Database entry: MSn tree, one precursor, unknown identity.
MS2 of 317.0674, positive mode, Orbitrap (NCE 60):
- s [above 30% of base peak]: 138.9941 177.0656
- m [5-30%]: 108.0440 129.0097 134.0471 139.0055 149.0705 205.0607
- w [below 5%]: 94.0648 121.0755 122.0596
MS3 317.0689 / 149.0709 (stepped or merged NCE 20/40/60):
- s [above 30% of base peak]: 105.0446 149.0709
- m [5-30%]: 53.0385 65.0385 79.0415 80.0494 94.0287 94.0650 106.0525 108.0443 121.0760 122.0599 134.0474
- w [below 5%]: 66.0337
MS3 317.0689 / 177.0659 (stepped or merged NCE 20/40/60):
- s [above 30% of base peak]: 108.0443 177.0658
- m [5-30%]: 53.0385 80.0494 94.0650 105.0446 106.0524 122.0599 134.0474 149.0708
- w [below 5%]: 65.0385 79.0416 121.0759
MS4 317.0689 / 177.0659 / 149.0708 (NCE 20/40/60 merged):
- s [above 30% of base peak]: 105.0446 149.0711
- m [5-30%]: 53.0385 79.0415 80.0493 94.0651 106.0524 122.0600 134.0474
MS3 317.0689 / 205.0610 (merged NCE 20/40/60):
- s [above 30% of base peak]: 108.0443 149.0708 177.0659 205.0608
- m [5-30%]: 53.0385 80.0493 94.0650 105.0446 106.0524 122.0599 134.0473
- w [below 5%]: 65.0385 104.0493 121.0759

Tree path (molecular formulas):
C16H14ClN2O3+, minus C8H5ClO2 gives C8H9N2O+
C16H14ClN2O3+, minus C7H5ClO gives C9H9N2O2+, minus CO gives C8H9N2O+
C16H14ClN2O3+, minus C6H5Cl gives C10H9N2O3+
Fragmented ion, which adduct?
[M+H]+
What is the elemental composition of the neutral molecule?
C16H13ClN2O3
Putative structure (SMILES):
c12c(C)cc(OC)nc1oc(C(=O)c1ccc(Cl)cc1)c2N
